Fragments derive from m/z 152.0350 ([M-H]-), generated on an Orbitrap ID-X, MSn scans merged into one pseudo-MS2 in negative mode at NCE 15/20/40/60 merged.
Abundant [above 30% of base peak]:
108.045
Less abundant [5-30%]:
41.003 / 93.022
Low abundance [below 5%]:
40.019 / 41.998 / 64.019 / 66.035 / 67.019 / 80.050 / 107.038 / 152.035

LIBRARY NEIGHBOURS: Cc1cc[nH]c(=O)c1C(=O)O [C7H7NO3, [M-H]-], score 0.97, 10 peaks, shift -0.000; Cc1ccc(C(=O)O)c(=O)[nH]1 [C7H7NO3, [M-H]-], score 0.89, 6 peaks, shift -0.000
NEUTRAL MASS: 153.0426
CANDIDATE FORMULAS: C5H9F2NS (-0.7 ppm), C7H7NO3 (-2.1 ppm)
FORMULA: C7H7NO3
NEUTRAL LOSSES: CO2 (carbon dioxide) to 108.045
RDBE: 5
SMILES: Cc1cc(C(=O)O)[nH]c(=O)c1
